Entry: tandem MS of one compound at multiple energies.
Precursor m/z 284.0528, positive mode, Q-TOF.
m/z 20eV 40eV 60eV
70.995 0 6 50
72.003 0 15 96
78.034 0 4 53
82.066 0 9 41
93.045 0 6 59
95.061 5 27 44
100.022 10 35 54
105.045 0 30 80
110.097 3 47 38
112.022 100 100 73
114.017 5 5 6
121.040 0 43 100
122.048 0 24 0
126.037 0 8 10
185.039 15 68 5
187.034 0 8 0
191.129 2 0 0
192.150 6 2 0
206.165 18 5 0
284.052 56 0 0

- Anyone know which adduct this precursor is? [M+H]+
- Which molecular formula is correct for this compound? C11H13N3O2S2
- Connectivity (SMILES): Cc1csc(CNc2ccc(S(C)(=O)=O)nc2)n1
